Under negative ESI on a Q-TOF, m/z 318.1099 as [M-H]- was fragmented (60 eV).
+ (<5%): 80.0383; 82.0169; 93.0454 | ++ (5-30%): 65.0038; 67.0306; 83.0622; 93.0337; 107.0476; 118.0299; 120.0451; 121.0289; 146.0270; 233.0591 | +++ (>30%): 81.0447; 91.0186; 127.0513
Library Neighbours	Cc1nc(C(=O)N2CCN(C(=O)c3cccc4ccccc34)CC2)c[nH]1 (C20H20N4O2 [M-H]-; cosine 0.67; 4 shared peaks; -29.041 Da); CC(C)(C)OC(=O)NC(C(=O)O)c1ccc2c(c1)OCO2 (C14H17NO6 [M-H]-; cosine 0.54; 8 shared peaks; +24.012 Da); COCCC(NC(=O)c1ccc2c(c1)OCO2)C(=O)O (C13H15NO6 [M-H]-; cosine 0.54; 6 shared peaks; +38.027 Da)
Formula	C15H17N3O5
Fragments	127.0513 C5H7N2O2-, 91.0186 C6H3O-, 81.0447 C4H5N2-
Smiles	CC(C)c1noc(=O)n1CC(=O)NCc1ccc2c(c1)OCO2
